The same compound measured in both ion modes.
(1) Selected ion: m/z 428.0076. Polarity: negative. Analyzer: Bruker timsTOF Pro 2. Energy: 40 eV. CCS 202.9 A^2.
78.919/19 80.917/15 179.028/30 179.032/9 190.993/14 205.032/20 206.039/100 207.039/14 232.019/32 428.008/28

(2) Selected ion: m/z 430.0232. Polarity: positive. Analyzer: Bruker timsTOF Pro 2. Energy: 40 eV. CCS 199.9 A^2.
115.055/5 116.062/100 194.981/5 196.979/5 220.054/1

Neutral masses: 429.0149 from 428.0076 as [M-H]-, 429.0159 from 430.0232 as [M+H]+.
1. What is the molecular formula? C19H16BrN3O2S
2. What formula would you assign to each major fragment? from the [M+H]+ precursor, 194.981 C9H8Br+; 116.062 C9H8+; 115.055 C9H7+
3. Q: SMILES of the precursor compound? CC(=O)Nc1ccc2nc(NC(=O)C3(c4ccc(Br)cc4)CC3)sc2c1
4. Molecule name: 1-(4-bromophenyl)-N-(6-acetamido-1,3-benzothiazol-2-yl)cyclopropane-1-carboxamide
